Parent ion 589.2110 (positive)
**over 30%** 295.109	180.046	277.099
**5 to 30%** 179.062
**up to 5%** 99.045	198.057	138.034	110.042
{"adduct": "[2M+H]+", "neutral_mass": "294.1016", "formula": "C14H15FN2O4", "fragments": "295.109 C14H16FN2O4+; 277.099 C14H14FN2O3+; 99.045 C5H7O2+", "groups": "carboxylic acid; amide; benzene ring; aryl fluoride", "smiles": "CC(=O)Nc1cc(C(=O)NCC2(C(=O)O)CC2)ccc1F", "instrument": "Bruker timsTOF Pro 2", "collision_energy": "stepped 20/40/60 eV", "ccs": "226.3"}
